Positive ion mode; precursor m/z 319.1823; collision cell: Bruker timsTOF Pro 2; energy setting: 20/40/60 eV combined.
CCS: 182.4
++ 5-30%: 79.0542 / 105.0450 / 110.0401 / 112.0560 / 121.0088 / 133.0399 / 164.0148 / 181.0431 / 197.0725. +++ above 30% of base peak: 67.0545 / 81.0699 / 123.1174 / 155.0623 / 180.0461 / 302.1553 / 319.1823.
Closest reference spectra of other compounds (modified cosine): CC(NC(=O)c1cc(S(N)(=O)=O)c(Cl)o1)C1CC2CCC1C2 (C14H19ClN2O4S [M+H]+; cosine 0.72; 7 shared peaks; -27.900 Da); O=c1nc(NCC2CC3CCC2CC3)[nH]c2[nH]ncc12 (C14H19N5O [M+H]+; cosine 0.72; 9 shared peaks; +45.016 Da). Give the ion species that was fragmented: [M+H]+. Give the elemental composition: C18H23FN2O2. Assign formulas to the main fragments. 302.1553 C18H21FNO2+, 180.0461 C9H7FNO2+, 123.1174 C9H15+, 81.0699 C6H9+, 67.0545 C5H7+. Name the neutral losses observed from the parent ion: H3N (ammonia) to 302.1553. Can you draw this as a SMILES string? NC(=O)c1cc(NC(=O)CC(C2CCC2)C2CCC2)ccc1F.
